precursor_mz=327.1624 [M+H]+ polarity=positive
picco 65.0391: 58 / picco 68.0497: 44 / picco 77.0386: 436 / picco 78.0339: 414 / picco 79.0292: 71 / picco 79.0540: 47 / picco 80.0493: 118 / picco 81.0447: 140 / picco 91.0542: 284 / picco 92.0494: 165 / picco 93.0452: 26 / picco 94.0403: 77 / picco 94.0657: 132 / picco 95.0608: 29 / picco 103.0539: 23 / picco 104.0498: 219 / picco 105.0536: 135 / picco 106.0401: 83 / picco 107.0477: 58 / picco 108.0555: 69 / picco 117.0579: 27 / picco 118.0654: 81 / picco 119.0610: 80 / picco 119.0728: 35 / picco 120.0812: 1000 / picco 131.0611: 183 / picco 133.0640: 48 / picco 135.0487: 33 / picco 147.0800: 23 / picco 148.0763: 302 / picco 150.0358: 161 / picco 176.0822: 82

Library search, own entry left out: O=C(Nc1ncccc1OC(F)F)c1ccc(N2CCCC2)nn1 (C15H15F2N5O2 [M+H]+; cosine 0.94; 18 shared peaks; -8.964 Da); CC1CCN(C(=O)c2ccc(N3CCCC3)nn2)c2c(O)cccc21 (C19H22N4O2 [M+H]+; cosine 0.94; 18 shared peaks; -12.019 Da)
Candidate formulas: C18H19FN4O (+2.6 ppm), C14H24F2O6 (+3.2 ppm), C13H22N6O2S (+8.1 ppm); 40 CHNOPSFCl formulas within 10 ppm
Anyone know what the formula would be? C18H19FN4O
Top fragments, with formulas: 150.0358 C8H5FNO+, 104.0498 C7H6N+, 91.0542 C7H7+, 81.0447 C4H5N2+, 77.0386 C6H5+
Any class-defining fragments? 91.0542 = benzyl/tropylium, 77.0386 = phenyl
Structure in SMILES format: O=C(c1ccc(N2CCCC2)nn1)N1CCCc2ccc(F)cc21
Instrument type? Bruker timsTOF Pro 2
Collision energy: 60 eV
CCS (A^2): 177.5
